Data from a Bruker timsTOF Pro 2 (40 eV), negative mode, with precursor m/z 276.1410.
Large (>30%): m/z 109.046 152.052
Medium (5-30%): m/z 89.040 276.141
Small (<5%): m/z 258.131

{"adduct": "[M-H]-", "formula": "C16H20FNO2", "groups": "amide, alcohol, benzene ring, aryl fluoride", "smiles": "C1(NC(=O)c2ccc(F)cc2C)C2CCC(C2)C1CO", "name": "4-fluoro-N-[3-(hydroxymethyl)bicyclo[2.2.1]heptan-2-yl]-2-methylbenzamide"}
